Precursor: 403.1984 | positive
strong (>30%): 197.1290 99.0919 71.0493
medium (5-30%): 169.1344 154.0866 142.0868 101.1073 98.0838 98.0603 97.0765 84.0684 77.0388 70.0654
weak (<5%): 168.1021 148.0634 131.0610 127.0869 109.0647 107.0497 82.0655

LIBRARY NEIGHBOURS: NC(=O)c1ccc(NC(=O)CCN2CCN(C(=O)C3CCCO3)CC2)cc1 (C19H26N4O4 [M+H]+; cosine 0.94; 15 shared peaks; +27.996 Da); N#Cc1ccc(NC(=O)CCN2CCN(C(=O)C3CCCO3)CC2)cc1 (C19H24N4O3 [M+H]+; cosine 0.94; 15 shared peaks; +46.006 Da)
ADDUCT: [M+H]+
FORMULA: C20H26N4O5
FRAGMENTS: 197.1290 C10H17N2O2+, 169.1344 C9H17N2O+, 142.0868 C7H12NO2+, 101.1073 C5H13N2+, 99.0919 C5H11N2+, 98.0838 C5H10N2+, 71.0493 C4H7O+, 70.0654 C4H8N+
NAME: 1-({3-[(4-methoxyphenoxy)methyl]-1,2,4-oxadiazol-5-yl}methyl)-4-(oxolane-2-carbonyl)piperazine
SMILES: COc1ccc(OCc2noc(CN3CCN(C(=O)C4CCCO4)CC3)n2)cc1
INSTRUMENT: Bruker timsTOF Pro 2
COLLISION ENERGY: 60 eV
CCS: 183.6
